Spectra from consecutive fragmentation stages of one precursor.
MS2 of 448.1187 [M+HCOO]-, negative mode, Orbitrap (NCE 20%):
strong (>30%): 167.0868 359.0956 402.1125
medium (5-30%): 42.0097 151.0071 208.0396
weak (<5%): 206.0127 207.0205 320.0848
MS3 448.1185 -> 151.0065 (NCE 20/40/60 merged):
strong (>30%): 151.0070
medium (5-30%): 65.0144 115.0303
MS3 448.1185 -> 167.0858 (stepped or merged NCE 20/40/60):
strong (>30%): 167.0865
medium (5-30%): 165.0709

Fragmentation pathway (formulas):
C23H19ClN5O3- -(C10H8ClN5O3)-> C13H11-
Question: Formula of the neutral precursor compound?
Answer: C22H18ClN5O
Question: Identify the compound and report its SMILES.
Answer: O=C(NCc1nnnn1-c1ccc(Cl)cc1)C(c1ccccc1)c1ccccc1
